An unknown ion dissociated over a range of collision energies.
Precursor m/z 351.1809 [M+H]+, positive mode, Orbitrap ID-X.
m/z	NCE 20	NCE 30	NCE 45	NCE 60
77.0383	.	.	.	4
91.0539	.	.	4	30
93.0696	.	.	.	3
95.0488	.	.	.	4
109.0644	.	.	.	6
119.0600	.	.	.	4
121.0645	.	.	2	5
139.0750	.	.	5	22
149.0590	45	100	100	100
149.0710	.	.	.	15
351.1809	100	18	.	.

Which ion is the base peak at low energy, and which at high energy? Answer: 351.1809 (C20H23N4O2+) and 149.0590 (C9H9O2+), respectively.
{"fragments": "149.0590 C9H9O2+, 91.0539 C7H7+", "formula": "C20H22N4O2", "smiles": "n1cccc2nc(C3CCN(C(=O)c4ccc(C)c(OC)c4)C3)n(C)c12", "name": "1-(3-METHOXY-4-METHYLBENZOYL)-3-{3-METHYL-3H-IMIDAZO[4,5-B]PYRIDIN-2-YL}PYRROLIDINE"}
